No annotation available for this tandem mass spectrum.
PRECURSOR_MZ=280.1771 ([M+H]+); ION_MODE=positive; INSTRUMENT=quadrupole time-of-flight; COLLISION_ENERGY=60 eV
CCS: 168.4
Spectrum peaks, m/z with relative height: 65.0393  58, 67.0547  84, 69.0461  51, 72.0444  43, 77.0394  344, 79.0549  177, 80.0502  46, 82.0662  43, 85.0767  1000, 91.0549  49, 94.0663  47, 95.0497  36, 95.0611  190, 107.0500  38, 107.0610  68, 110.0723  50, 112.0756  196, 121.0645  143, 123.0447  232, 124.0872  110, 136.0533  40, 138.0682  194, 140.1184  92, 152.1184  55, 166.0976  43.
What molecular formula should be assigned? C13H21N5O2. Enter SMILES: C(=O)(CN1CCNCC1=O)Nc1c(C)nn(CC)c1C.
